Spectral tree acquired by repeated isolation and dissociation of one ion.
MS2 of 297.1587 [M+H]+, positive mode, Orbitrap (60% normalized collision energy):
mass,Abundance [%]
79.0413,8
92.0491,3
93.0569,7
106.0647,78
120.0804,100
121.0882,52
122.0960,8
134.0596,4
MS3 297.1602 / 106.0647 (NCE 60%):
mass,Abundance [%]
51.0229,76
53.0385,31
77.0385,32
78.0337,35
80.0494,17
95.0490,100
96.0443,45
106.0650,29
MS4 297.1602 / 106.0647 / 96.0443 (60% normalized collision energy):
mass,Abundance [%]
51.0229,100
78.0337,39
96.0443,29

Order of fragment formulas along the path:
C18H21N2O2+, minus C11H13NO2 gives C7H8N+
Deduce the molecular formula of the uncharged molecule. C18H20N2O2
Give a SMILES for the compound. COc1ccc2c(c1)CCN2C(=O)C(C)(C)c1cccnc1
